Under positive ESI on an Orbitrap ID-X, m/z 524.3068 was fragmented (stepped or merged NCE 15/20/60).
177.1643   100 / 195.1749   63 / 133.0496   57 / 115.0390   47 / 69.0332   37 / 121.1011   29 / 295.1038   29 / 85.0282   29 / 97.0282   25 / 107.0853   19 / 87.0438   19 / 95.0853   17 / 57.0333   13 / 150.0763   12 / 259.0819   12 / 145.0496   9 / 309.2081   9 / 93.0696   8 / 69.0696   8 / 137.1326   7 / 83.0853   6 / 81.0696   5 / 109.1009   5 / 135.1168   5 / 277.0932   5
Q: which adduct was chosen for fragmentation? [M+NH4]+
Calculate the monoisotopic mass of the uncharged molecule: 506.2727
Assigned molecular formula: C24H42O11
What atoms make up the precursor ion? C24H46NO11+
SMILES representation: CC(O)C=CC1C(C)CC(OC2OC(COC3OCC(O)(CO)C3O)C(O)C(O)C2O)CC1(C)C
